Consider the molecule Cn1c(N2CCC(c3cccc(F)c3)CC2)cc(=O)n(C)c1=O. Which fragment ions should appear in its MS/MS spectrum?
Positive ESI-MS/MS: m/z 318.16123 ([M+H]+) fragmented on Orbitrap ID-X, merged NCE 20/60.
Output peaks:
56.04951 12 "C3H6N+", 69.04471 10, 82.02875 15, 109.04489 10 "C7H6F+", 135.06058 20 "C9H8F+",
168.07706 15 "C7H10N3O2+", 232.11376 14, 318.16121 100 "C17H21FN3O2+"
